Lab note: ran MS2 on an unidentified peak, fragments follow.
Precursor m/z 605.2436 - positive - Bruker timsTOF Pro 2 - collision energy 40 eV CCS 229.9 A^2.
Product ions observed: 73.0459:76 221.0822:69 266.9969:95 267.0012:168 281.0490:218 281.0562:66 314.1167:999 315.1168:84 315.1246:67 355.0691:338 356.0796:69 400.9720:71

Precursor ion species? [2M+Na]+. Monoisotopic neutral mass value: 291.1271. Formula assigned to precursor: C32H36F2N2NaO6+. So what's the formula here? C16H18FNO3. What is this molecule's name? [(2S,4S)-1-(5-ethyl-1-benzofuran-3-carbonyl)-4-fluoropyrrolidin-2-yl]methanol. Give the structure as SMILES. CCc1ccc2occ(C(=O)N3CC(F)CC3CO)c2c1.
